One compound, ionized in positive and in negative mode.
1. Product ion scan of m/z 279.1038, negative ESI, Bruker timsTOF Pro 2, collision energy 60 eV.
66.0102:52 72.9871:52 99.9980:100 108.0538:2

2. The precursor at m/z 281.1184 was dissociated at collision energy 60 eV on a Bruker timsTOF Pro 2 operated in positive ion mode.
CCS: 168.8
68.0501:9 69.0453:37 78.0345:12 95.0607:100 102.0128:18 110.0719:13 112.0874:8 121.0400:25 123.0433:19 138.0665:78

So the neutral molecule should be 280.1111 from 279.1038 as [M-H]-, 280.1111 from 281.1184 as [M+H]+.
Composition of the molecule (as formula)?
C11H16N6OS
Peak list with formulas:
from the [M+H]+ precursor, 138.0665 C6H8N3O+, 121.0400 C6H5N2O+, 110.0719 C5H8N3+, 102.0128 C2H4N3S+, 95.0607 C5H7N2+
Best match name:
3-[3,5-dimethyl-1-(propan-2-yl)-1H-pyrazol-4-yl]-1-(1,3,4-thiadiazol-2-yl)urea
Best-matching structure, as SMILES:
Cc1c(NC(=O)Nc2nncs2)c(C)nn1C(C)C
